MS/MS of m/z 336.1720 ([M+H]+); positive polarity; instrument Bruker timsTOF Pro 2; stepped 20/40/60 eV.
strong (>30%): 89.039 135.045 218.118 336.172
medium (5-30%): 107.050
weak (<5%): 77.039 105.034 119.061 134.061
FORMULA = C20H21N3O2
PRECURSOR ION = C20H22N3O2+
FRAGMENTS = 218.118 C13H16NO2+; 135.045 C8H7O2+; 89.039 C7H5+
SMILES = O=C(c1cccc(CO)c1)N1CCCC(n2cnc3ccccc32)C1
